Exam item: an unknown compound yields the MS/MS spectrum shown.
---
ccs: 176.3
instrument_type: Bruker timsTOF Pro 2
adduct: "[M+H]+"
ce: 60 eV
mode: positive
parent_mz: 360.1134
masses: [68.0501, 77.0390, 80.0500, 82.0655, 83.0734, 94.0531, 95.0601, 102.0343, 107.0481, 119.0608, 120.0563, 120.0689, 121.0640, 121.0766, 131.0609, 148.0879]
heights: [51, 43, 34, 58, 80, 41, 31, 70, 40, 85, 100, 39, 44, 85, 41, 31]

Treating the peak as [M+H]+ leaves a neutral of 360.1134 - 1.0073 = 359.1061 Da.
Taking C16H17N5O3S from the 92 candidates at 10 ppm (+2.5 ppm error, RDBE 11).
Taking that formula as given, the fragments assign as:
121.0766 C7H9N2+, loss of C9H9N3O3S
120.0563 C6H6N3+, loss of C10H12N2O3S
119.0608 C7H7N2+, loss of C9H11N3O3S
102.0343 C7H4N+, loss of C9H14N4O3S
83.0734 C5H9N+, loss of C11H9N4O3S
For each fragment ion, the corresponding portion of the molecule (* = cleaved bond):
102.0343 *c1ccccc1C#N
83.0734 *C1CCCN(*)C1
Output: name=3-[1-(2-cyanobenzenesulfonyl)piperidin-3-yl]-1H-pyrazole-5-carboxamide; formula=C16H17N5O3S; smiles=N#Cc1ccccc1S(=O)(=O)N1CCCC(c2cc(C(N)=O)[nH]n2)C1
